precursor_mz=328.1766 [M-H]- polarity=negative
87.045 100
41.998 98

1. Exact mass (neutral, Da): 329.1838
2. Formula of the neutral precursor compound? C16H27NO6
3. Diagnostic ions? 41.998 = cyanate
4. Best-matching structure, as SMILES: CC(OC(=O)NCC1(CC(=O)O)CCCCC1)OC(=O)C(C)C
5. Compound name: Gabapentin enacarbil
6. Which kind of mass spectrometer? Orbitrap ID-X
7. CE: NCE 60%
